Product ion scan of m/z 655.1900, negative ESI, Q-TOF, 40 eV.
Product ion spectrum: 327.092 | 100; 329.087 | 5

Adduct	[2M-H]-
Formula	C15H18ClFN2O3
Fragments	327.092 C15H17ClFN2O3-
Rdbe	7
